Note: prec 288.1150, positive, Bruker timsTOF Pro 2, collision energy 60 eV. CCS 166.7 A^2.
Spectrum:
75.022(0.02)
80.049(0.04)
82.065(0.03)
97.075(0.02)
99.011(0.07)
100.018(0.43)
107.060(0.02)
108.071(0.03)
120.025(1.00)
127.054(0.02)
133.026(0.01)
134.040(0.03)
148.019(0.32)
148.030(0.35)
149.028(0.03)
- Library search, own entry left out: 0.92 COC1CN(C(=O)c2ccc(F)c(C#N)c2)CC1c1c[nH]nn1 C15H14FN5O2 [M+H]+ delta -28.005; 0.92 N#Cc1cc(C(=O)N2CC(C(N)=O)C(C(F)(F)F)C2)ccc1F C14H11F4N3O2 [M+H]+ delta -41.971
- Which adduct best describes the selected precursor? [M+H-CH3OH]+
- Which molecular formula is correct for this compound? C16H18FN3O3
- Fragment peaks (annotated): 148.019 C8H3FNO+, 120.025 C7H3FN+, 100.018 C7H2N+, 82.065 C5H8N+, 80.049 C5H6N+
- functional_groups: amide, methoxy, nitrile, benzene ring, pyrrolidine, aryl fluoride
- Annotated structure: CNC(=O)C1(COC)CCCN1C(=O)c1ccc(F)c(C#N)c1
- Record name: 1-(3-cyano-4-fluorobenzoyl)-2-(methoxymethyl)-N-methylpyrrolidine-2-carboxamide
